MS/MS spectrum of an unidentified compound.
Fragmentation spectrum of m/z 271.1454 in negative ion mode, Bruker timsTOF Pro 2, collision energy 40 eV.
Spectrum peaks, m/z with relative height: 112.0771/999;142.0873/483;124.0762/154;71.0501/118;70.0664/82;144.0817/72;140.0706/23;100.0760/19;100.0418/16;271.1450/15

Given [M-H]-, one obtains M = 271.1454 + 1.0073 = 272.1527 Da.
Neutral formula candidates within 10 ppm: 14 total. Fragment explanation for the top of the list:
C16H20N2O2 +0.7 ppm, 99%
C13H21FN2O3 -3.5 ppm, 96%
C9H17FN8O +6.4 ppm, 99%
Tie-break: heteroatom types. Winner C16H20N2O2 (+0.7 ppm, RDBE 8); runner-up C9H17FN8O needs more element kinds.
Main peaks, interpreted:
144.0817 C10H10N-, loss of C6H9NO2
142.0873 C7H12NO2-, loss of C9H7N
124.0762 C7H10NO-, loss of C9H9NO
112.0771 C6H10NO-, loss of C10H9NO
71.0501 C4H7O-, loss of C12H12N2O
70.0664 C4H8N-, loss of C12H11NO2
Explained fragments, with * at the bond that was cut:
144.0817 *CCc1c[nH]c2ccccc12
142.0873 *CC(=O)NC1CCCOC1
71.0501 *CCCOC*
Candidate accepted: O=C(CCc1c[nH]c2ccccc12)NC1CCCOC1, C16H20N2O2.
